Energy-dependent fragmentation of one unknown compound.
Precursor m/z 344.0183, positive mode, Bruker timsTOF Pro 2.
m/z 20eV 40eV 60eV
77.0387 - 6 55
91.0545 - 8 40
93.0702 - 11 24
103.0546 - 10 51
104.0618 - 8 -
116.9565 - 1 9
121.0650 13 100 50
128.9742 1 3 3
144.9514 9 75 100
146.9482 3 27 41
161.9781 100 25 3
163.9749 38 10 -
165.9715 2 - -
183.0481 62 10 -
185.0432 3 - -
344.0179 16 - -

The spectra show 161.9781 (C5H5ClNOS+) as the strongest signal at low energy, with 144.9514 (C5H2ClOS+) taking its place at high energy.
Adduct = [M+H]+
Fragments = 183.0481 C9H11O2S+; 161.9781 C5H5ClNOS+; 144.9514 C5H2ClOS+; 103.0546 C8H7+; 91.0545 C7H7+; 77.0387 C6H5+
Formula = C14H14ClNO3S2
Smiles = CC(NC(=O)c1sccc1Cl)c1ccc(S(C)(=O)=O)cc1
Name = 3-chloro-N-[1-(4-methanesulfonylphenyl)ethyl]thiophene-2-carboxamide
